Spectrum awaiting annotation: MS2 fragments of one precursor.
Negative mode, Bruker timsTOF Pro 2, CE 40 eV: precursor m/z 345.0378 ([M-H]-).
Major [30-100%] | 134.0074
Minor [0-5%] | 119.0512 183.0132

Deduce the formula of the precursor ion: C16H13N2O3S2-. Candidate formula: C16H14N2O3S2. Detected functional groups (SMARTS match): sulfonamide, benzene ring, thiazole. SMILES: O=S(=O)(NCc1nc2ccccc2s1)c1ccc2c(c1)CCO2.
